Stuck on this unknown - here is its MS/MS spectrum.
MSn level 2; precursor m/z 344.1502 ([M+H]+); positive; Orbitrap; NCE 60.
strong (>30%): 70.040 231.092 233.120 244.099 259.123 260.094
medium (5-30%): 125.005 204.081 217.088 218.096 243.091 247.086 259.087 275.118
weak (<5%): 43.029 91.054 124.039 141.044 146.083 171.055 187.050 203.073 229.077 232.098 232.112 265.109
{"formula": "C20H17N5O", "groups": "amide; benzene ring; pyridine", "smiles": "CCc1ccc(-c2cc(C(=O)Nn3cnnc3)c3ccccc3n2)cc1"}
